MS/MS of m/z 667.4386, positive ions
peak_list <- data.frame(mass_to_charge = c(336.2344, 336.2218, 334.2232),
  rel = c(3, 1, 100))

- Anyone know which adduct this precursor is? [2M+H]+
- Provide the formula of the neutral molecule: C17H27N5O2
- Determine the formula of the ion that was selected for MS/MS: C34H55N10O4+
- MS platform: Bruker timsTOF Pro 2
- Which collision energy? 20 eV
- Collision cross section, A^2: 238.7
